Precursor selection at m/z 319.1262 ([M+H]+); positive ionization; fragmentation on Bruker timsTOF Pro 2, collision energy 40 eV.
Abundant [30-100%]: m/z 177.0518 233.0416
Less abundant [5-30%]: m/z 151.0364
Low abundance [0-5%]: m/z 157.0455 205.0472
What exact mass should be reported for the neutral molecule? 318.1180. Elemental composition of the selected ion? C17H17F2N2O2+. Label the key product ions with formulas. 233.0416 C13H7F2O2+, 205.0472 C12H7F2O+, 177.0518 C11H7F2+. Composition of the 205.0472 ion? C12H7F2O+. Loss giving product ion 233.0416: C4H10N2. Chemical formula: C17H16F2N2O2. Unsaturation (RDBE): 10. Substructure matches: amide, primary amine, benzene ring, pyrrolidine, aryl fluoride. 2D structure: NC1CCN(C(=O)c2ccc(Oc3ccc(F)cc3F)cc2)C1.
